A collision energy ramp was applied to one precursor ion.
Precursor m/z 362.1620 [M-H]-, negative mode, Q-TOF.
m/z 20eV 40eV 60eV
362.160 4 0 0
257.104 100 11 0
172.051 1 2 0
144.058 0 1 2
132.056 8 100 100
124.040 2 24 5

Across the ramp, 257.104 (C13H13N4O2-) is the base peak at the low end and 132.056 (C7H6N3-) at the high end.
List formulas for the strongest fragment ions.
257.104 C13H13N4O2-; 132.056 C7H6N3-; 124.040 C6H6NO2-
Which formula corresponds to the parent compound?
C20H21N5O2
Which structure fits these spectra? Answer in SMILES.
O=C(CNC(=O)C1CC1)Nc1nc2ccccc2n1CCc1ccccn1
